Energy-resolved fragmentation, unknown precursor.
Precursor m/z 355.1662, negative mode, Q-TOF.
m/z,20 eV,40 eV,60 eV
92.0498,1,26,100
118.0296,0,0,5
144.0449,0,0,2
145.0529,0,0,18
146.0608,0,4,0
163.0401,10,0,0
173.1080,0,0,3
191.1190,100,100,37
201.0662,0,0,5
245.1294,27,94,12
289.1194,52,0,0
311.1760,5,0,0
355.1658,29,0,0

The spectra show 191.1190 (C11H15N2O-) as the strongest signal at low energy, with 92.0498 (C6H6N-) taking its place at high energy.
Adduct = [M-H]-
Fragments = 289.1194 C15H17N2O4-; 245.1294 C14H17N2O2-; 191.1190 C11H15N2O-; 92.0498 C6H6N-
Formula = C20H24N2O4
Smiles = CC(C)CNC(=O)c1ccc(NC(=O)C2C3C=CC(C3)C2C(=O)O)cc1
